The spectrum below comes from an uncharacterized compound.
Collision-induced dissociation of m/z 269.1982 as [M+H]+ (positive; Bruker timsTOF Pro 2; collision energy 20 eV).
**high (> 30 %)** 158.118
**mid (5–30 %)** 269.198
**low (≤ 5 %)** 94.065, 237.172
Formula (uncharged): C13H24N4O2. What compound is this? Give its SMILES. CCCn1ncnc1CN1CC(OC)CC1COC. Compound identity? 5-{[(2S,4S)-4-methoxy-2-(methoxymethyl)pyrrolidin-1-yl]methyl}-1-propyl-1H-1,2,4-triazole.
